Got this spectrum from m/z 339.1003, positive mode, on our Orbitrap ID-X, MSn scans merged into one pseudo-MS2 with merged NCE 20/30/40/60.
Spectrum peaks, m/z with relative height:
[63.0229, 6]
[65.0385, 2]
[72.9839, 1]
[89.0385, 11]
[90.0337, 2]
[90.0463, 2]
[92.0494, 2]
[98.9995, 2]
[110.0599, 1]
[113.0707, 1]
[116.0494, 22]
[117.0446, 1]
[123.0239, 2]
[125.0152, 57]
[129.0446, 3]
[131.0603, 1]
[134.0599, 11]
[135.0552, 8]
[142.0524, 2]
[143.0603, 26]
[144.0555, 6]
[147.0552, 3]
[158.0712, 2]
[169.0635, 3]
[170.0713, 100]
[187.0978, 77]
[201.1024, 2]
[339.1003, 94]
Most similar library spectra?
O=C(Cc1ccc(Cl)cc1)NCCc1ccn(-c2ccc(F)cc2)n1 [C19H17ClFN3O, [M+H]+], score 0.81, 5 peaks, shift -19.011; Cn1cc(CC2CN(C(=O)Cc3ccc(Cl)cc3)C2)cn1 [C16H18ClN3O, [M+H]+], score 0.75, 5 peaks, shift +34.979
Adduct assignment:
[M+H]+
Formulas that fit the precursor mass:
C12H22ClF3O3S (0.0 ppm), C18H15ClN4O (-1.2 ppm), C8H21ClF2N6S2 (+1.3 ppm); 47 CHNOPSFCl formulas within 5 ppm
Chemical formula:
C18H15ClN4O
Give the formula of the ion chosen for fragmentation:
C18H16ClN4O+
Main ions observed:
187.0978 C10H11N4+; 170.0713 C10H8N3+; 125.0152 C7H6Cl+
Identify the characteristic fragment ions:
125.0152 = chlorobenzyl
Identify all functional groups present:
amide, benzene ring, pyridine, aryl chloride
Proposed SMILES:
C(C(=O)NCc1nccnc1-c1cccnc1)c1ccc(Cl)cc1
